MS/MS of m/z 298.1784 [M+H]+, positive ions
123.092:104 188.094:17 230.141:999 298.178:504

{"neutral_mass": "297.1702", "formula": "C15H19N7", "precursor_ion": "C15H20N7+", "fragments": "230.141 C12H16N5+; 123.092 C7H11N2+", "rdbe": "10", "smiles": "Cc1ccn(-c2ccc(NCC(C)Cn3cccn3)nn2)n1", "instrument": "Bruker timsTOF Pro 2", "collision_energy": "20 eV", "ccs": "171.1"}
